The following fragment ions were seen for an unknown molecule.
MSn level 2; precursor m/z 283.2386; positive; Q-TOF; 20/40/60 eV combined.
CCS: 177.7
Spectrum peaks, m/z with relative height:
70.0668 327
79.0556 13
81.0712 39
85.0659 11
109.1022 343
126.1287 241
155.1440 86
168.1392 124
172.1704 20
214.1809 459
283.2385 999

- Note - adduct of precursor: [M+H]+
- neutral_monoisotopic_mass: 282.2307
- What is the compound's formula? C16H30N2O2
- Substructure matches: amide; secondary amine; pyrrolidine
- Molecular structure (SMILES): CCOC1CC(NC(=O)CC2CCCN2)C1(CC)CC
